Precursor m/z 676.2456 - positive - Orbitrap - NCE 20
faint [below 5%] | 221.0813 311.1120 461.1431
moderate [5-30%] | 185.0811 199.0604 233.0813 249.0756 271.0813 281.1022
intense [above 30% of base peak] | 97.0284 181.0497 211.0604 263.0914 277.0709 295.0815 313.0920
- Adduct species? [M+NH4]+
- Identify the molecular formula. C29H38O17
- Structure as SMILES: COc1cc(C(=O)OCC2(O)COC(OCC3OC(Oc4c(OC)cc(CO)cc4OC)C(O)C(O)C3O)C2O)cc(OC)c1O
